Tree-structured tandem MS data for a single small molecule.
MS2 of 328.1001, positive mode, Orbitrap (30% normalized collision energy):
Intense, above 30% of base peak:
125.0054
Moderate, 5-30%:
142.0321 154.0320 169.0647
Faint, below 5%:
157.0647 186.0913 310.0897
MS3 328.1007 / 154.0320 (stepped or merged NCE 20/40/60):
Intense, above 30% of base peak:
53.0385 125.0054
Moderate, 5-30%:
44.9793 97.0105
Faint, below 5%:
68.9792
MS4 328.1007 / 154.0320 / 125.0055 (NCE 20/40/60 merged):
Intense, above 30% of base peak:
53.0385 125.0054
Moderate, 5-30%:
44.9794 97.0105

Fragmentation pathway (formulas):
C18H18NO3S+, minus C11H10O2 gives C7H8NOS+, minus CH3N gives C6H5OS+
{"adduct": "[M+H]+", "formula": "C18H17NO3S", "smiles": "Cc1csc(C(=O)N2CCC3(CC2)OC(=O)c2ccccc23)c1"}
